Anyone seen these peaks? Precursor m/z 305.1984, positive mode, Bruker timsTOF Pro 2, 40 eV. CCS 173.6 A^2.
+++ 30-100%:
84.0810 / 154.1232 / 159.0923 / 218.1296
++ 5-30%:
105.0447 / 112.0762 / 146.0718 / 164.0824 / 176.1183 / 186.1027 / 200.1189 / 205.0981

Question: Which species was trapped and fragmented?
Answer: [M+H]+
Question: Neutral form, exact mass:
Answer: 304.1899
Question: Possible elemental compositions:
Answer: C9H24N10S (+1.7 ppm), C15H29ClN2O2 (-2.1 ppm), C16H24N4O2 (+3.9 ppm), C11H22F2N8 (-8.0 ppm); 14 CHNOPSFCl formulas within 10 ppm
Question: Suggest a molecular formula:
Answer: C16H24N4O2
Question: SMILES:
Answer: CCCC(=O)NC1CCCN(c2cccc(C(=O)NC)n2)C1
